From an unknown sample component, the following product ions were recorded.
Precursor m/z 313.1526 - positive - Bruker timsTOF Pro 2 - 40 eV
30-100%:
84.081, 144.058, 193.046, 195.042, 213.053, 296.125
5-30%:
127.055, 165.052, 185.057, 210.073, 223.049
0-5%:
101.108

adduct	[M+H]+
formula	C16H19F3N2O
smiles	NCC1CCCN1C(=O)C1CC1c1cccc(C(F)(F)F)c1
name	1-(1-{2-[3-(trifluoromethyl)phenyl]cyclopropanecarbonyl}pyrrolidin-2-yl)methanamine
